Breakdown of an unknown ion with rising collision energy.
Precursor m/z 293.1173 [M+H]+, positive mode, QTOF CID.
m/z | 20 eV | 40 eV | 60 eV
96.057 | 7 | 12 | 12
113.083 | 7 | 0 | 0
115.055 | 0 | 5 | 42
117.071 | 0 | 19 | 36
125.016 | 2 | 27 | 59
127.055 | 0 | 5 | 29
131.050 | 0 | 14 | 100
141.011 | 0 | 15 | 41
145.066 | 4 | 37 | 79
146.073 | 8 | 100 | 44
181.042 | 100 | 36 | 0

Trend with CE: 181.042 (C10H10ClO+) dominant early, 131.050 (C9H7O+) dominant late.
formula: C14H17ClN4O
smiles: Cn1ncc(CNC2CCCOc3c(Cl)cccc32)n1
